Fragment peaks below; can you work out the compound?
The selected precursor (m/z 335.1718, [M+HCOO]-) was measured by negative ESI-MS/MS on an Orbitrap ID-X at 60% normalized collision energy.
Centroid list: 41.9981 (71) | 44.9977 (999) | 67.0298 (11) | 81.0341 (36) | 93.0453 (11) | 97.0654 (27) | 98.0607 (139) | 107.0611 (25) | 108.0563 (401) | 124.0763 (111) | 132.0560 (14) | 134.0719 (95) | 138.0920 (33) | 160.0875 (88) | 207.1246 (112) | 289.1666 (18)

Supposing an [M+HCOO]- ion, M works out to 335.1718 - 44.9982 = 290.1736 Da.
Tolerance 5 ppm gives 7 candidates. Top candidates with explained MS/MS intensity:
C15H22N4O2 -2.3 ppm, 100%
C8H19FN10O +3.0 ppm, 95%
C8H22N10S -4.7 ppm, 90%
best_formula=C15H22N4O2 ppm_error=-2.3 rdbe=7
Explaining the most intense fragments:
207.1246 C10H15N4O-, loss of C6H8O3
160.0875 C9H10N3-, loss of C7H13NO4
134.0719 C7H8N3-, loss of C9H15NO4
124.0763 C7H10NO-, loss of C9H13N3O3
108.0563 C5H6N3-, loss of C11H17NO4
98.0607 C5H8NO-, loss of C11H15N3O3
41.9981 CNO-, loss of C15H23N3O3; cyanate
Putative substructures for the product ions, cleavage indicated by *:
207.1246 *NC1CCOCC1Nc1ccnc(C)n1
134.0719 *CC(*)Nc1ccnc(C)n1
124.0763 *CC(*)NC(=O)C1CC1C
108.0563 *Nc1ccnc(C)n1
Assigned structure Cc1nccc(NC2COCCC2NC(=O)C2CC2C)n1; molecular formula C15H22N4O2.
